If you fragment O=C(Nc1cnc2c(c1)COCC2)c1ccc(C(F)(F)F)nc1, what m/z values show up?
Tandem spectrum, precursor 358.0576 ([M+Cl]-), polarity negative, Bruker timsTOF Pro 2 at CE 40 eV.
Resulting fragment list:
        mz     RA [%] annotation
   145.038         11
   146.021        100   C6H3F3N-
   175.051         20
   292.068          6
   322.080         60 C15H11F3N3O2-
Ion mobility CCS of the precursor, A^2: 259.2
